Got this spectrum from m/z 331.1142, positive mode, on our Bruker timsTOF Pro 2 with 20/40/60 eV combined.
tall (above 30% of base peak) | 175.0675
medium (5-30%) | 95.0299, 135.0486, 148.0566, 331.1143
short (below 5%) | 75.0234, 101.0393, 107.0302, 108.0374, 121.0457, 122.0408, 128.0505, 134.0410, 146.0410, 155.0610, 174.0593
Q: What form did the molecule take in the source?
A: [M+H]+
Q: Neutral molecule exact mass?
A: 330.1063
Q: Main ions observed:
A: 175.0675 C10H8FN2+, 95.0299 C6H4F+
Q: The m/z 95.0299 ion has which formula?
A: C6H4F+
Q: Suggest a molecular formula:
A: C15H15FN6S
Q: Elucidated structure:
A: C=CCn1c(N)nnc1SCc1ccn(-c2ccc(F)cc2)n1
